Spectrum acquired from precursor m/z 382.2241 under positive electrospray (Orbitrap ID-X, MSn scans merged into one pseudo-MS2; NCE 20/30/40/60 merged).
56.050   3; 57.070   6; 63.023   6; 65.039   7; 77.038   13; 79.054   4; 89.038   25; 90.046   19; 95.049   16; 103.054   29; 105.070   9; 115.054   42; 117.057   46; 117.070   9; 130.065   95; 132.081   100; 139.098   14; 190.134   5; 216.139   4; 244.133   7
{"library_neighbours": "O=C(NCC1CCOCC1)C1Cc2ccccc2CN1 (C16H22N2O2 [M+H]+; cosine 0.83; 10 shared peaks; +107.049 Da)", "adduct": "[M+H]+", "formula": "C21H27N5O2", "fragments": "132.081 C9H10N+, 130.065 C9H8N+, 117.057 C8H7N+, 115.054 C9H7+, 103.054 C8H7+", "diagnostic_ions": "77.038 = phenyl", "smiles": "C1Cn2c(C)nnc2CN1C(=O)C1Cc2ccccc2CN1C(=O)CC(C)C"}
